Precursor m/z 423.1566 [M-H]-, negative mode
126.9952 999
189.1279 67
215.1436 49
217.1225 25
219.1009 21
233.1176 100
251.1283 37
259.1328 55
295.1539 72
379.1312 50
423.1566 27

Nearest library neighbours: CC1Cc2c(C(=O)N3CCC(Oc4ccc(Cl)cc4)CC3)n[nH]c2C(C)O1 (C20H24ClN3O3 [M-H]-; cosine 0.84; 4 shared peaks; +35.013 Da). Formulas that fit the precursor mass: C32H21F (+2.7 ppm), C22H29ClO6 (-3.3 ppm), C17H25N6O5P (+3.5 ppm); 94 CHNOPSFCl formulas within 5 ppm. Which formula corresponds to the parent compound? C22H29ClO6. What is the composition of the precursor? C22H28ClO6-. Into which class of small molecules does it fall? Lipids and lipid-like molecules > Fatty Acyls > Eicosanoids. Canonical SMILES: O=C(O)CCCC=CCC1C(O)CC(O)C1C=CC(O)COc1cccc(Cl)c1. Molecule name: cloprostenol. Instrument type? Orbitrap ID-X. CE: 30% (normalized).
